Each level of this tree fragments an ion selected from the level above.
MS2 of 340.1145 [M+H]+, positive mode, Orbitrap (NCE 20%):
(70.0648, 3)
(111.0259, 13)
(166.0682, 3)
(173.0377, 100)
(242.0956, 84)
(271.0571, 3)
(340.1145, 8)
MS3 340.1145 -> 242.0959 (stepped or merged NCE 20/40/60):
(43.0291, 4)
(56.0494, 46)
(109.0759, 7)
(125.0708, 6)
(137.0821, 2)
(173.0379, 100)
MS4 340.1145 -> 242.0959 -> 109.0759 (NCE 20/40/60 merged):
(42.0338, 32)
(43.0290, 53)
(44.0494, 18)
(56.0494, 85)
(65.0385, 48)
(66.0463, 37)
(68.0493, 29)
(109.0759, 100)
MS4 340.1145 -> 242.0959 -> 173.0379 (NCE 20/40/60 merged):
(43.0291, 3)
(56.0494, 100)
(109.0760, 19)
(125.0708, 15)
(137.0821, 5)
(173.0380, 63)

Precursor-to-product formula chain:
C15H22N3O2S2+ -(C5H6S)-> C10H16N3O2S+ -(C4H7NO2S)-> C6H9N2+
C15H22N3O2S2+ -(C5H6S)-> C10H16N3O2S+ -(C4H7N)-> C6H9N2O2S+
What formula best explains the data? C15H21N3O2S2. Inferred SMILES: Cc1nn(C)c(C)c1S(=O)(=O)N(CCc1cccs1)C1CC1.
